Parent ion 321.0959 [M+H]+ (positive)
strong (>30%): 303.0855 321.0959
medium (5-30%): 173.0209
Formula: C15H11F3N4O
Precursor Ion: C15H12F3N4O+
Name: N-{2-METHYL-[1,2,4]TRIAZOLO[1,5-A]PYRIDIN-8-YL}-3-(TRIFLUOROMETHYL)BENZAMIDE
Smiles: Cc1nc2c(NC(=O)c3cccc(C(F)(F)F)c3)cccn2n1
Instrument: Orbitrap ID-X
Collision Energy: NCE 20%
